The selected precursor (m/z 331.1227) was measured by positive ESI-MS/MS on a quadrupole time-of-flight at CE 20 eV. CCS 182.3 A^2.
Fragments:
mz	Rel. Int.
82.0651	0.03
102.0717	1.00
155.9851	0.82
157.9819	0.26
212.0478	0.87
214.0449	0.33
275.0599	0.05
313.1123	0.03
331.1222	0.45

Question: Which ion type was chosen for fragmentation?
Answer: [M+H]+
Question: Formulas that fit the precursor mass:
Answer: C9H18N10S2 (-0.9 ppm), C15H20ClFN2O3 (+2.3 ppm), C12H26O6S2 (-5.0 ppm); 67 CHNOPSFCl formulas within 10 ppm
Question: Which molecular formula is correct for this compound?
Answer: C15H20ClFN2O3
Question: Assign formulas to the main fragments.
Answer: 275.0599 C11H13ClFN2O3+; 212.0478 C10H11ClNO2+; 155.9851 C6H3ClNO2+; 102.0717 C5H9FN+
Question: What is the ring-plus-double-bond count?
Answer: 6
Question: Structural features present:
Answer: amide, alcohol, pyridine, pyrrolidine, aryl chloride
Question: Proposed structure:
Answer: CC(C)COc1ncc(C(=O)N2CC(F)CC2CO)cc1Cl
